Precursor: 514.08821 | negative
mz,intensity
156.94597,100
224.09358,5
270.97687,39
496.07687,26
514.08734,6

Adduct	[M-H]-
Formula	C18H23N5O9P2
Fragments	496.07687 C18H20N5O8P2-, 224.09358 C12H10N5-, 156.94597 CH3O5P2-
Neutral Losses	H2O (water) to 496.07687
Class	Purine nucleotides / Purine ribonucleotides
Smiles	O=P(O)(O)CP(=O)(O)OCC1OC(n2cnc3c(NCc4ccccc4)ncnc32)C(O)C1O
Instrument	Orbitrap ID-X
Collision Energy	30% (normalized)
